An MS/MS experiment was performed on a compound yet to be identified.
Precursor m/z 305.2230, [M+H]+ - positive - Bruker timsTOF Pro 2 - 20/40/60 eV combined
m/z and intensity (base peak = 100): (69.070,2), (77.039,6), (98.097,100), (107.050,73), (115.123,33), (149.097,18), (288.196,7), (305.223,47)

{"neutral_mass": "304.2151", "precursor_ion": "C18H29N2O2+", "fragments": "288.196 C18H26NO2+, 149.097 C10H13O+, 115.123 C6H15N2+, 107.050 C7H7O+, 98.097 C6H12N+", "neutral_losses": "H3N (ammonia) to 288.196", "diagnostic_ions": "107.050 = hydroxybenzyl; 77.039 = phenyl", "formula": "C18H28N2O2", "rdbe": "6", "groups": "amide; primary amine; benzene ring; piperidine", "smiles": "CCCOc1ccc(CCC(=O)N2CCC(N)CC2C)cc1"}
